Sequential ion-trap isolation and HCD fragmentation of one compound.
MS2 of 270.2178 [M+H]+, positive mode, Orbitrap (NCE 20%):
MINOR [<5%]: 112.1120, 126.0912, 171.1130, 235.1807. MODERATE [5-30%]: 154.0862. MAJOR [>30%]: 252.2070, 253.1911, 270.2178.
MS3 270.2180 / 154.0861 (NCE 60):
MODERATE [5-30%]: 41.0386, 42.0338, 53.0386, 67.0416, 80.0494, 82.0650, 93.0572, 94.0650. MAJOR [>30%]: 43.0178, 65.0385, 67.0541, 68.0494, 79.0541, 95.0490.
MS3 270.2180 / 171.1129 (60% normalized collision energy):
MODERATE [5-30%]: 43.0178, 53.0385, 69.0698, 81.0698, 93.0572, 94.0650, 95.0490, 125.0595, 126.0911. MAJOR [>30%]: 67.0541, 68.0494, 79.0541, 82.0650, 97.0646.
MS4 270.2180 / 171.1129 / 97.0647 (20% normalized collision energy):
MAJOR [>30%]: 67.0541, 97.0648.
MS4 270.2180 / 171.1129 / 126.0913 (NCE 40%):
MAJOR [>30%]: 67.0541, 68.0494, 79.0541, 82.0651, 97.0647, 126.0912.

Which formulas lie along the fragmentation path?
C14H28N3O2+, minus C6H16N2 gives C8H12NO2+
C14H28N3O2+, minus C6H13N gives C8H15N2O2+, minus C2H6N2O gives C6H9O+
C14H28N3O2+, minus C6H13N gives C8H15N2O2+, minus CH3NO gives C7H12NO+
1. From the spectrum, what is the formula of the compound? C14H27N3O2
2. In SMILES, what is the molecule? CCC(N)(CC)CNC(=O)C12CNCC1CCOC2
